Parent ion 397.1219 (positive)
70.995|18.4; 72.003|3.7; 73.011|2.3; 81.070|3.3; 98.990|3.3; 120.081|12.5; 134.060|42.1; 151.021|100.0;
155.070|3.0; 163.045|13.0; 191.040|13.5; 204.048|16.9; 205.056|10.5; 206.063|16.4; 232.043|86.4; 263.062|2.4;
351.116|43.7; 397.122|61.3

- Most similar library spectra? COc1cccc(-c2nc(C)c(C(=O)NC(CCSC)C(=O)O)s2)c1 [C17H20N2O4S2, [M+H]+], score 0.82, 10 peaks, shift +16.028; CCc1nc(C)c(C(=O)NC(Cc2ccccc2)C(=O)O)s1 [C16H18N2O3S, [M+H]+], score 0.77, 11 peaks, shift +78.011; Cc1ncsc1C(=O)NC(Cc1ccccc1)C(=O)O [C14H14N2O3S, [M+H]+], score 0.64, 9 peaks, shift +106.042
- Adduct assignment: [M+H]+
- Molecular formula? C21H20N2O4S
- Which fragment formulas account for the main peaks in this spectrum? 351.116 C20H19N2O2S+; 232.043 C12H10NO2S+; 134.060 C8H8NO+
- What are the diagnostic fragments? 120.081 = phenylalanine immonium
- What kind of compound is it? Carboxylic acids and derivatives / Amino acids, peptides, and analogues
- Putative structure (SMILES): c1(C(=O)NC(Cc2ccccc2)C(=O)O)sc(-c2cccc(OC)c2)nc1C
- State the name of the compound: EiM08-12838
- Which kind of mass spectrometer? Orbitrap ID-X
- Which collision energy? NCE 20/45/60 merged
